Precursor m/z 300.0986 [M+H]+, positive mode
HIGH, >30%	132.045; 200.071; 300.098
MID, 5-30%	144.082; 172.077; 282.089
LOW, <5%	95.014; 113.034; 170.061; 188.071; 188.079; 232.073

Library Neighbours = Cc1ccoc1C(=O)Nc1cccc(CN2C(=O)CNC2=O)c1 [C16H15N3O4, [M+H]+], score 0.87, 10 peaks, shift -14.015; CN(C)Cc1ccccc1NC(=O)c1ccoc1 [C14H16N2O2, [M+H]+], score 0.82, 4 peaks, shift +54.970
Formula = C15H13N3O4
Groups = amide; imide; urea; benzene ring; furan
Smiles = O=C(Nc1cccc(CN2C(=O)CNC2=O)c1)c1ccco1
Instrument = Bruker timsTOF Pro 2
Collision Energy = 20 eV
Ccs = 163.3
